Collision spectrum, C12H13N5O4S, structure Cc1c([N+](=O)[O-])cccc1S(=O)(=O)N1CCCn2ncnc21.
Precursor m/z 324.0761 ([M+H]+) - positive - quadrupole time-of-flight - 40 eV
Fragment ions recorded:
S [above 30% of base peak]: 123.067	124.075. M [5-30%]: 96.056	97.064	109.051. W [below 5%]: 70.040	82.040	84.056.
